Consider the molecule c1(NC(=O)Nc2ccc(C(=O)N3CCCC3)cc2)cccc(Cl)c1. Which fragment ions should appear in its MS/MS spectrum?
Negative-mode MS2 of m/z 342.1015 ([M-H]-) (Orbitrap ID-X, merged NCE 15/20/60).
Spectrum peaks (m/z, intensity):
abundant: 189.1027 126.0110. less abundant: 342.1010 92.0503.
